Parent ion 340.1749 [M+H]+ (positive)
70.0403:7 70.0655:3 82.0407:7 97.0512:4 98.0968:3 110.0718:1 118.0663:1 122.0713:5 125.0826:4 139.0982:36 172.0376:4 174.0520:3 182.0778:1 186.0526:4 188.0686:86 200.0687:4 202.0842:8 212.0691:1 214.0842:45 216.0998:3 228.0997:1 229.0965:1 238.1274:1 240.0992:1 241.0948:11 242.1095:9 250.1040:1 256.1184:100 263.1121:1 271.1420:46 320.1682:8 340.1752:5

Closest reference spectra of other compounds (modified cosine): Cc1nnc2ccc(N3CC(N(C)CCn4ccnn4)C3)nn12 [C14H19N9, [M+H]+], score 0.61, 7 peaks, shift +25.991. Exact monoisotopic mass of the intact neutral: 339.1671. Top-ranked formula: C16H20F3N5. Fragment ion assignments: 320.1682 C16H20F2N5+; 271.1420 C14H18F3N2+; 256.1184 C13H15F3N2+; 241.0948 C12H12F3N2+; 214.0842 C11H11F3N+; 202.0842 C10H11F3N+; 188.0686 C9H9F3N+; 139.0982 C6H11N4+. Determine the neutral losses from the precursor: FH (hydrogen fluoride) to 320.1682. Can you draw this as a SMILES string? CC1CN(c2ccc(C(F)(F)F)cc2)CC(C)N1Cc1nc[nH]n1. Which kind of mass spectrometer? Bruker timsTOF Pro 2. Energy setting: 40 eV. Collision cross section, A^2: 181.5.
